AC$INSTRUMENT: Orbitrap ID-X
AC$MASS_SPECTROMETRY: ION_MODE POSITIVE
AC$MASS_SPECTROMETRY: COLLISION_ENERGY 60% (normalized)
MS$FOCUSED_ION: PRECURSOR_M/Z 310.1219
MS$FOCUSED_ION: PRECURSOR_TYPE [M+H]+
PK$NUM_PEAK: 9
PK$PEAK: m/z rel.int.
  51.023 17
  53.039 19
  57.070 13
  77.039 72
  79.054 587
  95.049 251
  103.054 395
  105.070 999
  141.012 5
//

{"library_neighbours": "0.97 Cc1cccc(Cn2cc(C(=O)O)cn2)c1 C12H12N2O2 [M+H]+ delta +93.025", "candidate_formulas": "C14H19N3O3S (-0.3 ppm), C12H21FNO5P (+1.6 ppm), C22H15NO (-2.4 ppm), C9H20ClN7OS (+2.5 ppm); 18 CHNOPSFCl formulas within 5 ppm", "formula": "C14H19N3O3S", "precursor_ion": "C14H20N3O3S+", "smiles": "CCc1ccccc1S(=O)(=O)Nc1nnc(C(C)(C)C)o1"}
